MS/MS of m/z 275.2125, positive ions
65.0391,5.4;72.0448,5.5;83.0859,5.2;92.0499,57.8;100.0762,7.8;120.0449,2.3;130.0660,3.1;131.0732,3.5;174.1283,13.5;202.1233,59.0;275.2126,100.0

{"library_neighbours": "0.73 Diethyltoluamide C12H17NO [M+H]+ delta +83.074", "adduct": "[M+H]+", "neutral_mass": "274.2045", "candidate_formulas": "C14H27FN2O2 (-1.6 ppm), C17H26N2O (+2.6 ppm), C15H31O2P (-3.4 ppm), C16H31ClO (-4.1 ppm), C10H23FN8 (+8.2 ppm); 6 CHNOPSFCl formulas within 10 ppm", "formula": "C17H26N2O", "fragments": "202.1233 C13H16NO+, 174.1283 C12H16N+, 92.0499 C6H6N+", "neutral_losses": "C4H11N (diethylamine) to 202.1233", "smiles": "CCN(CC)C(=O)c1cccc(NC2CCCCC2)c1", "instrument": "Bruker timsTOF Pro 2", "collision_energy": "stepped 20/40/60 eV", "ccs": "173.0"}
